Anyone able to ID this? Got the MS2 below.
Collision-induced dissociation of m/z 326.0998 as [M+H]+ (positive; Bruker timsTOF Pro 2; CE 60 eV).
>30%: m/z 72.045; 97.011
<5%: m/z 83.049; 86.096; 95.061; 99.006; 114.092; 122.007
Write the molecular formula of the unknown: C14H19N3O2S2. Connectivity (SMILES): CC(C)C(Sc1nnc(Cc2cccs2)o1)C(=O)N(C)C. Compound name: N,N,3-trimethyl-2-({5-[(thiophen-2-yl)methyl]-1,3,4-oxadiazol-2-yl}sulfanyl)butanamide.
